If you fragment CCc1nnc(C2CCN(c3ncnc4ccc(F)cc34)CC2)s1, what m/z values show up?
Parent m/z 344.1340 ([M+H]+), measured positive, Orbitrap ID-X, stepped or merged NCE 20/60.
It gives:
mz: [82.0649,149.0508,155.0636,176.0618,181.0793,230.1089,257.1198,344.1338]
rel: [3,4,5,27,22,5,9,100]
